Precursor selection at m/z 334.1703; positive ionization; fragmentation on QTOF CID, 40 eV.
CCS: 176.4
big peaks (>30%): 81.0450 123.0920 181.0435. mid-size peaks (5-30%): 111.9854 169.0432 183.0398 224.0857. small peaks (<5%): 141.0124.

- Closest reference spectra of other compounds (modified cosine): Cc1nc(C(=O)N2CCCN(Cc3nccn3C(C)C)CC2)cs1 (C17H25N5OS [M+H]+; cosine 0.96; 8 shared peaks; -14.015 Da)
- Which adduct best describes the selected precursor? [M+H]+
- Determine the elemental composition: C16H23N5OS
- Molecular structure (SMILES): CC(C)n1ccnc1CN1CCCN(C(=O)c2cscn2)CC1
